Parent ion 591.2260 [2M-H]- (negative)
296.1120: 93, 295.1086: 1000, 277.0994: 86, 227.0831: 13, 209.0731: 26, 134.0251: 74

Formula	C17H16N2O3
Precursor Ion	C34H31N4O6-
Fragments	295.1086 C17H15N2O3-; 277.0994 C17H13N2O2-; 134.0251 C7H4NO2-
Smiles	O=C(Nc1ccccc1O)c1cccc(NC(=O)C2CC2)c1
Instrument	Bruker timsTOF Pro 2
Collision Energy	20/40/60 eV combined
Ccs	236.2
